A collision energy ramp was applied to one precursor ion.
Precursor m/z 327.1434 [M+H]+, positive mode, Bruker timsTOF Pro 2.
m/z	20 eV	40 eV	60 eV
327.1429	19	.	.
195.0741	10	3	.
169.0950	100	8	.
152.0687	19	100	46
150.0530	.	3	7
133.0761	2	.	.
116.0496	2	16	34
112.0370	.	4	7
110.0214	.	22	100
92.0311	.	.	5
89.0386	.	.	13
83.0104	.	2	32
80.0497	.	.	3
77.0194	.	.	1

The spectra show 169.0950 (C6H12F3N2+) as the strongest signal at low energy, with 110.0214 (C3H3F3N+) taking its place at high energy.
{"formula": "C15H17F3N4O", "smiles": "N#Cc1cccc(CNC(=O)NC2CCN(CC(F)(F)F)C2)c1", "name": "1-[(3-cyanophenyl)methyl]-3-[1-(2,2,2-trifluoroethyl)pyrrolidin-3-yl]urea"}
